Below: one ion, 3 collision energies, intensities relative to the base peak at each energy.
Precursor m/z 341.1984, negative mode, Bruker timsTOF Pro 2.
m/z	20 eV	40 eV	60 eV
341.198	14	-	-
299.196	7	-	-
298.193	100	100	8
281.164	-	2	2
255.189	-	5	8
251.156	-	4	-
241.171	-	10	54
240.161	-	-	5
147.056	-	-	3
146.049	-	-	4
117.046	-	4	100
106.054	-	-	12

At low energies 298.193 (C18H24N3O-) dominates the spectrum; 117.046 (C7H5N2-) does so at high energies.
Note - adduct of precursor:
[M-H]-
Which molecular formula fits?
C19H26N4O2
In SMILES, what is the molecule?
NC(=O)NC(=O)CNc1ccccc1NC12CC3CC(CC(C3)C1)C2
